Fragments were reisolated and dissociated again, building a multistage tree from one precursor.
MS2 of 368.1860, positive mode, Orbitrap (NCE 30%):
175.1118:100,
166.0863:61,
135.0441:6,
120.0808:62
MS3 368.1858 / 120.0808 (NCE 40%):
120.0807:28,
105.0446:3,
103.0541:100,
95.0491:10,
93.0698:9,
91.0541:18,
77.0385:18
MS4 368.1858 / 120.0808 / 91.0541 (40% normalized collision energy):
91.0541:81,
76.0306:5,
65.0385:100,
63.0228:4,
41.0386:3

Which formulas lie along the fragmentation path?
C22H26NO4+, minus C14H16O4 gives C8H10N+, minus CH3N gives C7H7+
adduct: [M+H]+
formula: C22H25NO4
smiles: CC1(C)CCc2cc(CC(=O)NC(Cc3ccccc3)C(=O)O)ccc2O1
